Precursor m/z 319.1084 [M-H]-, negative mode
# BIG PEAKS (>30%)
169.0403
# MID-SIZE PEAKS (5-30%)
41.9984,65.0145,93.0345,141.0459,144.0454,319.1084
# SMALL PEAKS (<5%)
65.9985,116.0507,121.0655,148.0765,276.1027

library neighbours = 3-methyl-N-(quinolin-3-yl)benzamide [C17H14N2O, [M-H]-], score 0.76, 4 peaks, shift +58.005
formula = C19H16N2O3
diagnostic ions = 41.9984 = cyanate
rdbe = 13
smiles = CC1Oc2ccccc2C1NC(=O)c1c[nH]c(=O)c2ccccc12
instrument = Orbitrap ID-X, MSn scans merged into one pseudo-MS2
collision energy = merged NCE 20/30/40/60
